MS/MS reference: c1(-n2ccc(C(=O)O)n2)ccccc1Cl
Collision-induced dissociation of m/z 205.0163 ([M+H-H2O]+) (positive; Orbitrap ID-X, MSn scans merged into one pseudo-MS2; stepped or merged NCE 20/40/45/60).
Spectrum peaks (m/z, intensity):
m/z (Th)	62.0150	63.0228	64.0181	75.0226	88.0181	88.0307	89.0384	90.0463	114.0337	115.0416	142.0525
intensity	102	42	36	64	60	163	91	49	332	401	999
